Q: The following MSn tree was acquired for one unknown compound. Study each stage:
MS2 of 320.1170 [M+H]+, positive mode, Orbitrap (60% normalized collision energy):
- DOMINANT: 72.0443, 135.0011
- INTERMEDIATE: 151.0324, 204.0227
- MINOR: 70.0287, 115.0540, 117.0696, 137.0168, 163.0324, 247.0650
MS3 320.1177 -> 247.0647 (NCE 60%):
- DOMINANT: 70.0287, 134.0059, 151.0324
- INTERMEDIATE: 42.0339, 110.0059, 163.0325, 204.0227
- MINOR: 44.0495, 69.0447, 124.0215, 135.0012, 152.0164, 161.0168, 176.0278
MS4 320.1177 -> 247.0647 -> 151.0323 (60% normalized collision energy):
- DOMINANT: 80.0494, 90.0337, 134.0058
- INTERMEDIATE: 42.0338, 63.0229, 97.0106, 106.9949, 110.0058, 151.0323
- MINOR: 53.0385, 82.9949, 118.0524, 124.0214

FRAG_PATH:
C14H18N5O2S+ -(C3H7NO)-> C11H11N4OS+
Formula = C14H17N5O2S
Smiles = CN(C)C(=O)N1CCN(C(=O)c2ncnc3ccsc23)CC1
